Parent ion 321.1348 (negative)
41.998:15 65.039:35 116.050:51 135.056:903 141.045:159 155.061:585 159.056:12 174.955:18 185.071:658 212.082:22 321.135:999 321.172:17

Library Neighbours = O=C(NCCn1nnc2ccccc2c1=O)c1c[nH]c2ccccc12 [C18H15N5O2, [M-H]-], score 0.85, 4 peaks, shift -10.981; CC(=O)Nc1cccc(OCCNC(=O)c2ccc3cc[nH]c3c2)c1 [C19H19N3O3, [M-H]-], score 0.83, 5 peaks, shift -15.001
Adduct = [M-H]-
Candidate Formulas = C10H22N6O4S (-0.8 ppm), C18H18N4O2 (-2.8 ppm), C12H23ClF4N2O (-4.4 ppm); 21 CHNOPSFCl formulas within 5 ppm
Formula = C18H18N4O2
Fragments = 185.071 C11H9N2O-, 155.061 C10H7N2-, 141.045 C9H5N2-, 135.056 C7H7N2O-, 116.050 C8H6N-
Smiles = O=C(NCCn1cnc(C2CC2)cc1=O)c1ccc2cc[nH]c2c1
Instrument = Orbitrap ID-X
Collision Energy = stepped or merged NCE 20/45/60
